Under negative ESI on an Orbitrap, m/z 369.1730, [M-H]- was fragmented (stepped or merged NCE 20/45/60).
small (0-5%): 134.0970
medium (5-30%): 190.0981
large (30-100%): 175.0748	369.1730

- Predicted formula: C20H23FN4O2
- Substructures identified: amide; benzene ring; pyridine; pyrazole; aryl fluoride
- Top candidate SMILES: Cc1nc2c(c(C)c1CC(=O)NC(C)(C)c1ccc(F)cc1)c(=O)[nH]n2C
